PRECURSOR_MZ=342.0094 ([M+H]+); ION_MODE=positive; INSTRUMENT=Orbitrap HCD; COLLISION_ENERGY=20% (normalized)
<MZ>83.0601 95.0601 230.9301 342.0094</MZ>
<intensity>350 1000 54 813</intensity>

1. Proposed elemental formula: C12H12IN3O
2. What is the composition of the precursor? C12H13IN3O+
3. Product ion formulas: 230.9301 C7H4IO+, 95.0601 C5H7N2+, 83.0601 C4H7N2+
4. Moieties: amide, benzene ring, pyrazole
5. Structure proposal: Cn1cc(CNC(=O)c2cccc(I)c2)cn1
